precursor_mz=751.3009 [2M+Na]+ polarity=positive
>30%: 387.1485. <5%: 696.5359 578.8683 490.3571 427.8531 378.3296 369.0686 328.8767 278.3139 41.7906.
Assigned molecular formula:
C17H24N4O3S
MS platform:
Bruker timsTOF Pro 2
Collision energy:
20 eV
CCS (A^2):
276.4
